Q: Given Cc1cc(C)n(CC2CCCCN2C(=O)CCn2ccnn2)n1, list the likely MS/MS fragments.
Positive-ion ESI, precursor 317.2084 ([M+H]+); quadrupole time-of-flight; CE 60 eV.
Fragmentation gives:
[70.066, 2] / [79.055, 3] / [81.071, 4] / [82.066, 7] / [96.082, 3] / [98.097, 100] / [109.077, 2] / [110.097, 3] / [152.108, 95].
CCS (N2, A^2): 168.9
